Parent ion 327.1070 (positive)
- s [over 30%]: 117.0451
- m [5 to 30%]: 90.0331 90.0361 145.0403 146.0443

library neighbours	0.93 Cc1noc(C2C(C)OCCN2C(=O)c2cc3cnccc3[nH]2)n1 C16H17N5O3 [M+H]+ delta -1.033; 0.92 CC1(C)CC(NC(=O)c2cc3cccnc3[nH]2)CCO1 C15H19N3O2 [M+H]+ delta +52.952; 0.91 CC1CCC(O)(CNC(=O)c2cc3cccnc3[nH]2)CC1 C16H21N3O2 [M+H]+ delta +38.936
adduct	[M+H]+
neutral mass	326.0991
formula	C14H13F3N4O2
precursor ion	C14H14F3N4O2+
rdbe	9
smiles	NC(=O)C1CN(C(=O)c2ccc3[nH]cnc3c2)CC1C(F)(F)F
instrument	Bruker timsTOF Pro 2
collision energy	60 eV
ccs	196.6
